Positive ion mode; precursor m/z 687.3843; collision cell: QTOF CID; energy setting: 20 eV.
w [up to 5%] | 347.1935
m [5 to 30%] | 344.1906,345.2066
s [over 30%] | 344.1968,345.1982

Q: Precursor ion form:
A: [2M+H]+
Q: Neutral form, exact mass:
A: 343.1896
Q: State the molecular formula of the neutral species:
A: C19H25N3O3
Q: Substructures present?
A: amide, benzene ring
Q: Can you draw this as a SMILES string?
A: CCc1ccccc1OCc1nc(CC(=O)NC2CCCCC2)no1
